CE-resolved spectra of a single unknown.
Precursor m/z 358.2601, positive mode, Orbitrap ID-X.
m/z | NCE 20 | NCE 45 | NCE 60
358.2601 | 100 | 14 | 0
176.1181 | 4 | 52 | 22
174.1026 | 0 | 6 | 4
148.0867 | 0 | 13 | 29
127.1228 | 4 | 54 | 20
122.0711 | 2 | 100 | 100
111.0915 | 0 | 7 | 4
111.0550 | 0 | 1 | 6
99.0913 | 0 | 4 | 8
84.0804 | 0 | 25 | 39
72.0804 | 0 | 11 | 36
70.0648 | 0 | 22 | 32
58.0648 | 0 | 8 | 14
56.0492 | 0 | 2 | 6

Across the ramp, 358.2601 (C20H32N5O+) is the base peak at the low end and 122.0711 (C6H8N3+) at the high end.
Determine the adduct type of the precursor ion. [M+H]+
Formula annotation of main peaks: 176.1181 C10H14N3+; 148.0867 C8H10N3+; 127.1228 C7H15N2+; 122.0711 C6H8N3+; 84.0804 C5H10N+; 72.0804 C4H10N+; 70.0648 C4H8N+; 58.0648 C3H8N+
What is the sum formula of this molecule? C20H31N5O
SMILES: CCN1CCN(CC#CCOC2CCN(c3cncc(C)n3)CC2)CC1
